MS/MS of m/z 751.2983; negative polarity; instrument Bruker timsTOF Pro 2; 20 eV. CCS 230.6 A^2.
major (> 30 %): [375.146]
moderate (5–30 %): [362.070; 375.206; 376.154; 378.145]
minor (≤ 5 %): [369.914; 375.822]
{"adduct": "[2M-H]-", "neutral_mass": "376.1535", "formula": "C21H20N4O3", "fragments": "375.146 C21H19N4O3-"}
